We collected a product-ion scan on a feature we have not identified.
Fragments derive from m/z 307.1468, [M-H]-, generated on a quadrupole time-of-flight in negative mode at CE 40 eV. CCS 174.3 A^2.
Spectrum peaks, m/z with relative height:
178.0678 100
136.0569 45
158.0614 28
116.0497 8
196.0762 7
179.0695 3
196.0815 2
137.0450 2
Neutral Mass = 308.1536
Precursor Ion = C16H20FN2O3-
Fragments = 178.0678 C10H9FNO-; 158.0614 C10H8NO-; 136.0569 C8H7FN-; 116.0497 C8H6N-
Formula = C16H21FN2O3
Rdbe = 7
Groups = amide; lactam; alcohol; benzene ring; aryl fluoride
Smiles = O=C(CC1CCCCC(=O)N1)NCc1ccc(CO)c(F)c1
